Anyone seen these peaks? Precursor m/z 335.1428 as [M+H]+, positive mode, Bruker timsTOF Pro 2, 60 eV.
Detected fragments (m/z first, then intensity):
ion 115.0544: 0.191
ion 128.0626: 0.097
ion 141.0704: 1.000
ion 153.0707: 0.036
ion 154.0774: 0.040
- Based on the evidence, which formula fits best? C17H22N2O3S
- Molecular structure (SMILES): CC(Cc1ccc2ccccc2c1)NC(=O)CS(=O)(=O)N(C)C
- Exam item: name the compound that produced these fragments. 2-(dimethylsulfamoyl)-N-[1-(naphthalen-2-yl)propan-2-yl]acetamide
